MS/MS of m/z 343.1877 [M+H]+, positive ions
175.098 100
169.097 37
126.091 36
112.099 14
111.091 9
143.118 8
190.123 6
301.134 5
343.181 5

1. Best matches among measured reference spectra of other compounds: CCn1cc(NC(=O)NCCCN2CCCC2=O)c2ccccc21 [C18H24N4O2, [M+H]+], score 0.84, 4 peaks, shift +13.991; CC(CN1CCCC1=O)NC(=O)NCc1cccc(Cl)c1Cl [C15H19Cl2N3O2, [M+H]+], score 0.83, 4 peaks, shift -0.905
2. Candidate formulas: C17H22N6O2 (0.0 ppm), C17H30N2OS2 (+1.4 ppm), C15H32FO3PS (+3.0 ppm), C14H23FN6O3 (-3.3 ppm), C15H27N4O3P (-4.8 ppm); 22 CHNOPSFCl formulas within 5 ppm
3. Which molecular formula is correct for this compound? C17H22N6O2
4. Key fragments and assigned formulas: 175.098 C9H11N4+, 169.097 C8H13N2O2+, 126.091 C7H12NO+, 112.099 C6H12N2+, 111.091 C6H11N2+
5. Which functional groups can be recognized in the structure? lactam; urea; benzene ring
6. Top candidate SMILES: Cc1nc(-c2cccc(NC(=O)NC(C)CN3CCCC3=O)c2)n[nH]1
7. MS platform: Orbitrap ID-X
8. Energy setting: NCE 30
